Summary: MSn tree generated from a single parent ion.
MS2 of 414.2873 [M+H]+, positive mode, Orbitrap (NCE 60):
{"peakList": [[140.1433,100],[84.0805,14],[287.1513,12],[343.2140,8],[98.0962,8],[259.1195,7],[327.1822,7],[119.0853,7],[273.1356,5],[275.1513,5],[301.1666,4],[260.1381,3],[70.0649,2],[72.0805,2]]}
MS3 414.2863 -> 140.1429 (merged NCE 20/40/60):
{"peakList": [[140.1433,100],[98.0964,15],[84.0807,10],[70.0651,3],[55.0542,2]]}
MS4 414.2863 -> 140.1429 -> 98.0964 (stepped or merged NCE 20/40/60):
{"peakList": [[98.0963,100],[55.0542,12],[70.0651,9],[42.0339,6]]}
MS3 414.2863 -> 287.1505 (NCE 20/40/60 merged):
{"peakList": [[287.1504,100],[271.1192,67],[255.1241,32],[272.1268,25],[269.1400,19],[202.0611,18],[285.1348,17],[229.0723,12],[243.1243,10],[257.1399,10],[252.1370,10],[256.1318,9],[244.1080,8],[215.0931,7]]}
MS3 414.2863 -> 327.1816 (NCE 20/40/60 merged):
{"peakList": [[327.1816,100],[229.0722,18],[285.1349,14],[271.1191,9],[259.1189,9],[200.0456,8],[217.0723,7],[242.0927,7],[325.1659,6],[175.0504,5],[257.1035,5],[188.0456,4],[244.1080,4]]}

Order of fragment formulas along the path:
C23H36N5O2+ -(C14H18N4O2)-> C9H18N+ -(C3H6)-> C6H12N+
C23H36N5O2+ -(C8H17N)-> C15H19N4O2+
C23H36N5O2+ -(C5H13N)-> C18H23N4O2+
{"formula": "C23H35N5O2", "smiles": "COc1cc2nc(N3CCCC3)nc(NCCCCCN3CCCC3)c2cc1OC"}
